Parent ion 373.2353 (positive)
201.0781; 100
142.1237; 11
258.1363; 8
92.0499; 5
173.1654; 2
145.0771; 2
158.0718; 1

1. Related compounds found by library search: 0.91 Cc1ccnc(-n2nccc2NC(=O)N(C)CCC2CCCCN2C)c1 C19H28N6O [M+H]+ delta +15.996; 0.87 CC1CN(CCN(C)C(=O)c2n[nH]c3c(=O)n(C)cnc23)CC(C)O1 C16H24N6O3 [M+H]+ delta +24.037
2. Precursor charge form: [M+H]+
3. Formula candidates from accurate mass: C10H30FN10O2P (+1.4 ppm), C19H28N6O2 (+1.7 ppm), C15H33FN2O7 (+2.3 ppm), C11H33ClN10S (-5.0 ppm), C23H32O4 (-5.5 ppm); 42 CHNOPSFCl formulas within 10 ppm
4. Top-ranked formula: C19H28N6O2
5. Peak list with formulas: 258.1363 C13H16N5O+; 201.0781 C10H9N4O+; 142.1237 C8H16NO+; 92.0499 C6H6N+
6. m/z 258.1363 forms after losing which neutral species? C6H13NO
7. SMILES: C1C(C)OC(C)CN1CCN(C)C(=O)Nc1ccnn1-c1cc(C)ccn1
8. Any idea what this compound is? 1-{2-[(2R,6S)-2,6-dimethylmorpholin-4-yl]ethyl}-1-methyl-3-[1-(4-methylpyridin-2-yl)-1H-pyrazol-5-yl]urea
9. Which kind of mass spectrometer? Bruker timsTOF Pro 2
10. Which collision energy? 40 eV
11. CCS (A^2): 195.6
